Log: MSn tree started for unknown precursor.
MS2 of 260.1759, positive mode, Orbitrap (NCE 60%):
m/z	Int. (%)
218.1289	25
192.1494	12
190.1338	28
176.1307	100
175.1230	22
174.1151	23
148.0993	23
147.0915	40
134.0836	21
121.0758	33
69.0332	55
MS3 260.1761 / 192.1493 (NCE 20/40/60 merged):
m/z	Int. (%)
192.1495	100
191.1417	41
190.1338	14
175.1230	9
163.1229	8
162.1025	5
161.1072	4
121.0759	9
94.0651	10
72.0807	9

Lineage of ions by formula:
C15H22N3O+, minus C4H4O gives C11H18N3+
adduct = [M+H]+
formula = C15H21N3O
smiles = Cc1cc(CNC(=O)C2CC2)cc(N2CCCC2)n1
